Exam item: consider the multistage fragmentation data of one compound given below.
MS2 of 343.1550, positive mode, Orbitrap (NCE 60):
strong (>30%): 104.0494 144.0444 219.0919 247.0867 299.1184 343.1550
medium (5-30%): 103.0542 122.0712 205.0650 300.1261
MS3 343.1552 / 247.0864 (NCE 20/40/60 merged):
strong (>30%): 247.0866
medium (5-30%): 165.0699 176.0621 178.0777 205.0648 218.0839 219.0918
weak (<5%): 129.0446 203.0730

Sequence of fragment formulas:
C21H19N4O+, minus C5H8N2 gives C16H11N2O+
PRECURSOR_TYPE: [M+H]+. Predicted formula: C21H18N4O. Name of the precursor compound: 2-[2-(3,5-dimethyl-1H-pyrazol-1-yl)-6-phenyl-4-pyrimidinyl]phenol. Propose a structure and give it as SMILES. Cc1cc(C)n(-c2nc(-c3ccccc3)cc(-c3ccccc3O)n2)n1.
